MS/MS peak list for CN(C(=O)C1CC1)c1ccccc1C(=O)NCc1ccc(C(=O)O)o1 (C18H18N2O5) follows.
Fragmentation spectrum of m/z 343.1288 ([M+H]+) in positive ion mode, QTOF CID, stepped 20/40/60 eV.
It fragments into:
tall [over 30%]: 202.087 | medium [5 to 30%]: 69.035,134.061,146.097,174.092 | short [up to 5%]: 91.055,106.067,116.050,160.075,275.099
CCS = 171.3
